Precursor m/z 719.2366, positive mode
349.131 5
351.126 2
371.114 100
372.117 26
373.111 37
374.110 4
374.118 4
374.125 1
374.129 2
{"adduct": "[2M+Na]+", "neutral_mass": "348.1241", "formula": "C18H21ClN2O3", "precursor_ion": "C36H42Cl2N4NaO6+", "instrument": "Bruker timsTOF Pro 2", "collision_energy": "40 eV", "ccs": "268.9"}
